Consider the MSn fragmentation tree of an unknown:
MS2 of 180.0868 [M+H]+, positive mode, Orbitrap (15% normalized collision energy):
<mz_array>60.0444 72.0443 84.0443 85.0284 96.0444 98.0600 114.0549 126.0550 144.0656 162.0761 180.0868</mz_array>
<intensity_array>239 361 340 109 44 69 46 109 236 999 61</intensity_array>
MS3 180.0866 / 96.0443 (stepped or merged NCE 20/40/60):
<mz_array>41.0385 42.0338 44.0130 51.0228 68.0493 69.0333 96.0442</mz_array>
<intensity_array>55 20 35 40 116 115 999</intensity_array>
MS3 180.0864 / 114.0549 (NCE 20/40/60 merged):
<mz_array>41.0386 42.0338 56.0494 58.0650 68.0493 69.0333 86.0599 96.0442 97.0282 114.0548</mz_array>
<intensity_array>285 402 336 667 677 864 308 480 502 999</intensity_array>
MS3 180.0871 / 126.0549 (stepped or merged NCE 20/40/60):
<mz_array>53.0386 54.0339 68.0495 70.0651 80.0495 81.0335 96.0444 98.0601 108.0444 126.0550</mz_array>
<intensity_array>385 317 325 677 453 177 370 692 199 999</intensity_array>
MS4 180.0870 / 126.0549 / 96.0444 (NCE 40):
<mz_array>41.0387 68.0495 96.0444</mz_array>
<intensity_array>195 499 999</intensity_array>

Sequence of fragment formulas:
C6H14NO5+, minus CH8O4 gives C5H6NO+
C6H14NO5+, minus CH6O3 gives C5H8NO2+
C6H14NO5+, minus H6O3 gives C6H8NO2+, minus CH2O gives C5H6NO+
FORMULA: C6H13NO5
NP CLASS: Carbohydrates > Aminosugars and aminoglycosides
NAME: (2R,3R,4S,5R)-2-amino-3,4,5,6-tetrahydroxyhexanal
SMILES: NC(C=O)C(O)C(O)C(O)CO
REPORTED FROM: Escherichia coli
